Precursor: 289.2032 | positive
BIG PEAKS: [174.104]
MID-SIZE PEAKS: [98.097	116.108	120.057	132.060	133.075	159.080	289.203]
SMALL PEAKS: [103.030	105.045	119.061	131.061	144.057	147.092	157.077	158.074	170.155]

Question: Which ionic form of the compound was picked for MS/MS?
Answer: [M+H]+
Question: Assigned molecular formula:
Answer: C16H24N4O
Question: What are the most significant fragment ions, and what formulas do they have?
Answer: 174.104 C10H12N3+, 170.155 C10H20NO+, 120.057 C6H6N3+, 116.108 C6H14NO+, 103.030 C6H3N2+, 98.097 C6H12N+
Question: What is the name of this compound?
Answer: 2-{[2-(2,6-dimethylmorpholin-4-yl)-2-methylpropyl]amino}pyridine-3-carbonitrile
Question: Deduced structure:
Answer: CC1CN(C(C)(C)CNc2ncccc2C#N)CC(C)O1
Question: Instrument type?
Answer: Bruker timsTOF Pro 2
Question: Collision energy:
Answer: stepped 20/40/60 eV
Question: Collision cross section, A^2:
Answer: 170.0
